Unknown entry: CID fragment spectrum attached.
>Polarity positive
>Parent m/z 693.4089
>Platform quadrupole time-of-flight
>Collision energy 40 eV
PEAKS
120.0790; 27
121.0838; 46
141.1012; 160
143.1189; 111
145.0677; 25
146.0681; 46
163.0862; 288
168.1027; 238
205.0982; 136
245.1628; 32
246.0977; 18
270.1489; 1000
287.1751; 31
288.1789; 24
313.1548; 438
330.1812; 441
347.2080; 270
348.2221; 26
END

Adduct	[2M+H]+
Neutral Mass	346.2005
Precursor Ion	C36H53N8O6+
Fragments	347.2080 C18H27N4O3+; 330.1812 C18H24N3O3+; 313.1548 C18H21N2O3+; 270.1489 C17H20NO2+; 205.0982 C11H13N2O2+; 168.1027 C9H14NO2+; 163.0862 C9H11N2O+; 141.1012 C7H13N2O+
Formula	C18H26N4O3
Rdbe	8
Groups	amide; urea; benzene ring
Smiles	Cc1cccc(C(CC(=O)N(CC(N)=O)C2CCCC2)NC(N)=O)c1
Name	3-(carbamoylamino)-N-(carbamoylmethyl)-N-cyclopentyl-3-(3-methylphenyl)propanamide
